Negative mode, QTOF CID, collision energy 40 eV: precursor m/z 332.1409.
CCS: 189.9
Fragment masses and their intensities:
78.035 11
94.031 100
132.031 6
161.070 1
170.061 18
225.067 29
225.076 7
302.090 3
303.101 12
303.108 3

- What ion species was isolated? [M-H]-
- Determine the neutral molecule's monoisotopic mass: 333.1477
- What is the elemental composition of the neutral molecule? C20H19N3O2
- Assign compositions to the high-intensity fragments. 303.108 C19H15N2O2-; 302.090 C18H12N3O2-; 225.076 C14H11NO2-; 170.061 C11H8NO-; 132.031 C7H4N2O-; 94.031 C5H4NO-; 78.035 C5H4N-
- Connectivity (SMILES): c1(Oc2cccnc2)ccc(C(=O)NC(CC)c2ccncc2)cc1
- Name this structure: 4-(pyridin-3-yloxy)-N-[1-(pyridin-4-yl)propyl]benzamide
